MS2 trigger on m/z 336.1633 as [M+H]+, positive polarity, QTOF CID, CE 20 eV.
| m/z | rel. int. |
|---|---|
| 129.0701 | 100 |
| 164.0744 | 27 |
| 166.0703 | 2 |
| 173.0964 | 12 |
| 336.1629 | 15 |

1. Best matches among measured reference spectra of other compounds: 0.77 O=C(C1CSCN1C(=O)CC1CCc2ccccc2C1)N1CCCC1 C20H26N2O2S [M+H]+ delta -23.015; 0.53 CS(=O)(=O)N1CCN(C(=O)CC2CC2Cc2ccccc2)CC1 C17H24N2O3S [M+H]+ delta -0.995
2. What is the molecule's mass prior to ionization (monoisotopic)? 335.1555
3. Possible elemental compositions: C18H23ClFN3 (-1.3 ppm), C18H25NO3S (+1.5 ppm), C19H18FN5 (+4.2 ppm), C13H23F2N5OS (-9.3 ppm), C15H21N5O4 (-9.9 ppm); 38 CHNOPSFCl formulas within 10 ppm
4. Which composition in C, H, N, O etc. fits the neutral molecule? C18H25NO3S
5. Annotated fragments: 173.0964 C12H13O+, 164.0744 C6H14NO2S+, 129.0701 C10H9+
6. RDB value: 7
7. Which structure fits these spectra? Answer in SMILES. CC1CN(C(=O)CC2CCc3ccccc3C2)CCS(=O)(=O)C1
